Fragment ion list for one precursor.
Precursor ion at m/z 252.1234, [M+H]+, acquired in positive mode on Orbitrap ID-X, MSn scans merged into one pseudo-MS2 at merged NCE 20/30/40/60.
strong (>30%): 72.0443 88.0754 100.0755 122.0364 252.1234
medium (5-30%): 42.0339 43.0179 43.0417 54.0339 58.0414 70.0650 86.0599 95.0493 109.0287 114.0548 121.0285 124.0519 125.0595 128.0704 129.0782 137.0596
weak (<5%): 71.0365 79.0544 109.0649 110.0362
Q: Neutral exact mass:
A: 251.1158
Q: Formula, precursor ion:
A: C13H18NO4+
Q: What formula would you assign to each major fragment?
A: 122.0364 C7H6O2+; 88.0754 C4H10NO+; 72.0443 C3H6NO+
Q: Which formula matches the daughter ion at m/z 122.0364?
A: C7H6O2+
Q: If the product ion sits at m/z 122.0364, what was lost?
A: C6H12NO2
Q: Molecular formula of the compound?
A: C13H17NO4
Q: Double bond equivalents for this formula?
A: 6
Q: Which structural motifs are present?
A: amide, alcohol, methoxy, benzene ring
Q: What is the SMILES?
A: COc1ccccc1OCC(=O)N1CC(C)(O)C1
